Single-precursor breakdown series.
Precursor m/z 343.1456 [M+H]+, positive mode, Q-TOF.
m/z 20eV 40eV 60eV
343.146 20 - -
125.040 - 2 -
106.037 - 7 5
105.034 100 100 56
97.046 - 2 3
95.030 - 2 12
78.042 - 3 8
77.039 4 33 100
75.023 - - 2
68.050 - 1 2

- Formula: C19H19FN2O3
- Write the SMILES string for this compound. O=C(COc1ccc(F)cc1)N1CCN(C(=O)c2ccccc2)CC1
